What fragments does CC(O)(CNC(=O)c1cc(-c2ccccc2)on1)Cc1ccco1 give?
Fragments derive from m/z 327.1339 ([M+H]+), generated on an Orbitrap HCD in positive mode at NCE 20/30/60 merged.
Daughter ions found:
mass	Height %	Ion
53.038	4	C4H5+
55.018	3	C3H3O+
81.033	25	C5H5O+
91.054	19	C7H7+
93.070	24	C7H9+
95.049	9	C6H7O+
103.054	3	C8H7+
105.033	8	C7H5O+
105.044	3
121.064	100	C8H9O+
130.065	5	C9H8N+
190.050	9
201.066	7	C11H9N2O2+
241.097	5	C14H13N2O2+
245.092	4	C13H13N2O3+
309.124	5	C18H17N2O3+
